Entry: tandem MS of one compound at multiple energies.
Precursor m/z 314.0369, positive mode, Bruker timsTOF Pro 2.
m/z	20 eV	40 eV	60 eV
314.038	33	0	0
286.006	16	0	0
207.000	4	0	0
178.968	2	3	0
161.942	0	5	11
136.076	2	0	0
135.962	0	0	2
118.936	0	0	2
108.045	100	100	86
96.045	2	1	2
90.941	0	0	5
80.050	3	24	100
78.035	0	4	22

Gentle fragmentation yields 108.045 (C6H6NO+) as the main ion, while stronger fragmentation makes 80.050 (C5H6N+) the main ion.
Adduct: [M+H]+
Fragments: 286.006 C10H9ClN3O3S+; 161.942 C4HClNO2S+; 108.045 C6H6NO+; 80.050 C5H6N+; 78.035 C5H4N+
Formula: C12H12ClN3O3S
Smiles: CCOc1ncccc1CNC(=O)c1snc(O)c1Cl
